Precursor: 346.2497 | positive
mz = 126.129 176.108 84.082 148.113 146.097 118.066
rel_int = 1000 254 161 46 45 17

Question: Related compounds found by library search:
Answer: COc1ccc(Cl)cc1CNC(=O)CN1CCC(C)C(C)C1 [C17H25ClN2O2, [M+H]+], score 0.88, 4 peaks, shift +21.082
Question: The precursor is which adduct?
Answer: [M+H]+
Question: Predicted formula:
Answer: C20H31N3O2
Question: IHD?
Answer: 7
Question: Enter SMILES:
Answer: N(Cc1ccccc1N1CCOCC1)C(=O)C1CCCCN1C(C)C
Question: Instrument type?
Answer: Bruker timsTOF Pro 2
Question: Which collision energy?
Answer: 40 eV
Question: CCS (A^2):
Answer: 185.5
